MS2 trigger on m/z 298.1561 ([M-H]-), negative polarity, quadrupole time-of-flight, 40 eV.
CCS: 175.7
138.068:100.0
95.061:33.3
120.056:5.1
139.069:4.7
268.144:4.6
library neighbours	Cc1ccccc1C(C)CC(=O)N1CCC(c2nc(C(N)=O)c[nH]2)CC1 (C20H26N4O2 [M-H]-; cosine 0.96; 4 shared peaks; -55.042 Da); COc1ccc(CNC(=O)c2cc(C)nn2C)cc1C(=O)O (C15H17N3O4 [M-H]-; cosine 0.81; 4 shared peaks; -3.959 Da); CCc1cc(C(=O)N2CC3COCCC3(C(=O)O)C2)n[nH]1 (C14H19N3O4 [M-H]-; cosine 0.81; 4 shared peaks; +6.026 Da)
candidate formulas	C17H21N3O2 (0.0 ppm), C12H24F3N3S (-3.1 ppm), C9H26ClN7S (-8.4 ppm), C9H22FN5O5 (+9.6 ppm), C13H27ClFNO3 (-9.9 ppm); 24 CHNOPSFCl formulas within 10 ppm
formula	C17H21N3O2
smiles	Cc1[nH]nc(C(=O)N2CCC(CO)(c3ccccc3)C2)c1C
